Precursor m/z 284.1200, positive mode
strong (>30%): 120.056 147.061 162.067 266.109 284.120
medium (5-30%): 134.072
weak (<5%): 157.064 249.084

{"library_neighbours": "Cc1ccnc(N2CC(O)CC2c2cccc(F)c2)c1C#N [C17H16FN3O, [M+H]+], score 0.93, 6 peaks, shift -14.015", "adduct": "[M+H]+", "candidate_formulas": "C16H14FN3O (+2.2 ppm), C8H21N5O2S2 (-3.3 ppm), C12H23Cl2NO2 (+7.6 ppm), C9H11F2N9 (+7.7 ppm); 22 CHNOPSFCl formulas within 10 ppm", "formula": "C16H14FN3O", "fragments": "266.109 C16H13FN3+, 162.067 C8H8N3O+, 147.061 C10H8F+, 120.056 C6H6N3+", "smiles": "c1ccc(C#N)c(N2CC(O)CC2c2cccc(F)c2)n1", "instrument": "Bruker timsTOF Pro 2", "collision_energy": "20 eV", "ccs": "163.4"}
